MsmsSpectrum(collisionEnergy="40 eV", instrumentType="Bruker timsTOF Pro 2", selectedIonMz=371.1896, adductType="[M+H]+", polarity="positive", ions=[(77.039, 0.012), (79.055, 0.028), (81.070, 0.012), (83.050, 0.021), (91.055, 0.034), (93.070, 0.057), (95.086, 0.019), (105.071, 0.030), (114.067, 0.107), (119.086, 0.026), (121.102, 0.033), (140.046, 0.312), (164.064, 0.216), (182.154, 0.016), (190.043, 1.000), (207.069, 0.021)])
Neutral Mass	370.1816
Fragments	190.043 C6H6F2N3O2+; 164.064 C5H8F2N3O+; 140.046 C5H6N3O2+; 121.102 C9H13+; 114.067 C4H8N3O+
Formula	C17H24F2N4O3
Rdbe	7
Groups	urea, pyrazole
Smiles	Cn1nc(NC(=O)N2CC3(CCC3)C2C2CCOCC2)cc1OC(F)F
